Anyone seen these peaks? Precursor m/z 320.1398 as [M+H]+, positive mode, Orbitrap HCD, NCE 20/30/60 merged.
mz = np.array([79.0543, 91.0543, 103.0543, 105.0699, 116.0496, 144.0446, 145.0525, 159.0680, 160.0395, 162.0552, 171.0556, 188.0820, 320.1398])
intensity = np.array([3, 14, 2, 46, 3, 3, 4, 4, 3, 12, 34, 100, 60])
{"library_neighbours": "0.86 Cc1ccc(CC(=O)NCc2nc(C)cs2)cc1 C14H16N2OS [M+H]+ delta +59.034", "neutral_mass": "319.1321", "formula": "C19H17N3O2", "name": "N'-((8-Hydroxy-2-quinolinyl)methylene)-3-phenylpropanohydrazide", "smiles": "O=C(CCc1ccccc1)NN=Cc1ccc2cccc(O)c2n1"}
